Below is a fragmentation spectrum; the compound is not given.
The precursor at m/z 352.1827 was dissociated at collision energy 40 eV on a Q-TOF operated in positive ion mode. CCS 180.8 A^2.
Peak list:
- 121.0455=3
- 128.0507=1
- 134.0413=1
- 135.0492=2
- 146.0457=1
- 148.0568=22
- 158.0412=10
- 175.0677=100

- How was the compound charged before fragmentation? [M+H]+
- Formula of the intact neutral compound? C21H22FN3O
- Top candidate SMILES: Fc1ccc(-c2n[nH]cc2CNCC2CCOC2c2ccccc2)cc1
